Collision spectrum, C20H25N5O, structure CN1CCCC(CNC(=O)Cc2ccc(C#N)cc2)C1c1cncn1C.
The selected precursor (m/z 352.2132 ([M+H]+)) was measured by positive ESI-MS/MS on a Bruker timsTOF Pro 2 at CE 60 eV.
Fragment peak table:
m/z	110.097	83.061	116.050	94.066	123.092	135.093	108.081	161.108	149.108	133.077	147.093	109.076	121.077	120.082	89.039	146.084	77.040	82.066	80.050
rel_int	1.000	0.339	0.214	0.176	0.102	0.097	0.076	0.072	0.070	0.068	0.064	0.064	0.058	0.046	0.045	0.041	0.035	0.033	0.028
annotation	C7H12N+	C4H7N2+	C8H6N+	C6H8N+	C7H11N2+	C8H11N2+	C7H10N+	C10H13N2+	C9H13N2+	C8H9N2+	C9H11N2+	C6H9N2+	C7H9N2+	C8H10N+	C7H5+	C9H10N2+	C6H5+	C5H8N+	C5H6N+
Ion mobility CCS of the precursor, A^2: 190.2
